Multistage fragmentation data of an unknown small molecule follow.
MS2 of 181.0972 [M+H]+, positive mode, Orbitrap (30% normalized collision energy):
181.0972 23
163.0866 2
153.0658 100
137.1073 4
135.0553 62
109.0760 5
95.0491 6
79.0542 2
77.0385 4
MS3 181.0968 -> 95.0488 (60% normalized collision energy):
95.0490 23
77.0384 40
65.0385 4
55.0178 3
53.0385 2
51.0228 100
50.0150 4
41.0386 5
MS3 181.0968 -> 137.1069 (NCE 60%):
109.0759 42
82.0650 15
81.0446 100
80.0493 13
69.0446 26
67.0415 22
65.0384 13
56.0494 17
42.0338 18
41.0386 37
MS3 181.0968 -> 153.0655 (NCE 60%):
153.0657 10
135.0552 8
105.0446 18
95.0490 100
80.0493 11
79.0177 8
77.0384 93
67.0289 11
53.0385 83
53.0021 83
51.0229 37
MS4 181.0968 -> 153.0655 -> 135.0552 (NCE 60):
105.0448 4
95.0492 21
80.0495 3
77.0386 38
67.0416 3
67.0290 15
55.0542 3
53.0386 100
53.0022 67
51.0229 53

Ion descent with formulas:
C9H13N2O2+ -(CO2)-> C8H13N2+
C9H13N2O2+ -(C2H4)-> C7H9N2O2+ -(H2O)-> C7H7N2O+
Top-ranked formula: C9H12N2O2. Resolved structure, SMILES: CCn1nc(C2CC2)cc1C(=O)O.
